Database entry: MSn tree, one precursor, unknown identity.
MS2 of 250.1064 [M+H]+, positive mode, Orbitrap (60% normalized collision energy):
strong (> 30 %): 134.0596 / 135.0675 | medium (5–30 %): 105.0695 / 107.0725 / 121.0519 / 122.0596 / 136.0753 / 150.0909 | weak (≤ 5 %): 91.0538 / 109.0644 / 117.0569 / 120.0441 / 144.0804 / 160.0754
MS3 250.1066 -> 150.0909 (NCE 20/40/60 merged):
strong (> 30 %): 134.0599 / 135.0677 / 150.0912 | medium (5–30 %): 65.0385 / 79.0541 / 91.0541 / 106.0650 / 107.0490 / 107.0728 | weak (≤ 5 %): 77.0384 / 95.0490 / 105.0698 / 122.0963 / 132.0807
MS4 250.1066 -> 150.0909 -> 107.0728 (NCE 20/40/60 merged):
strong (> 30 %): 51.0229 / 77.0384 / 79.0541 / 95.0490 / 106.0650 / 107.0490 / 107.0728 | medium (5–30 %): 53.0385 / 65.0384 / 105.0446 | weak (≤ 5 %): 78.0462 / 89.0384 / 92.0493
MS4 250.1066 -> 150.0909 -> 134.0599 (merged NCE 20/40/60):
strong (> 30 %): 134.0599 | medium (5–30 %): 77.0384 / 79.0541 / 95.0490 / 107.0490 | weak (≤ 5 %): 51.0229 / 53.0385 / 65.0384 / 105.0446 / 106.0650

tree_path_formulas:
C13H16NO4+ -(C4H4O3)-> C9H12NO+ -(C2H3O)-> C7H9N+
C13H16NO4+ -(C4H4O3)-> C9H12NO+ -(CH4)-> C8H8NO+
Question: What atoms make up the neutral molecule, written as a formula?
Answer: C13H15NO4
Question: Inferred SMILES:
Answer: COc1ccc(C)cc1N1CC(C(=O)O)CC1=O
